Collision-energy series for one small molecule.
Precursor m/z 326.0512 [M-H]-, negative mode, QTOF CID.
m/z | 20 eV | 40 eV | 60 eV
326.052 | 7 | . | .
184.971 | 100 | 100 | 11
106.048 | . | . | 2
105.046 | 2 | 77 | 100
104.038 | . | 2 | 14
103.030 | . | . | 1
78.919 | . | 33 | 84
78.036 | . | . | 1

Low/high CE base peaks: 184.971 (C6H6BrN2-) / 105.046 (C6H5N2-).
1. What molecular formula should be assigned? C13H18BrN3O2
2. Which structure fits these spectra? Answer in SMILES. COCC1(NC(=O)Nc2ccnc(C)c2Br)CCC1
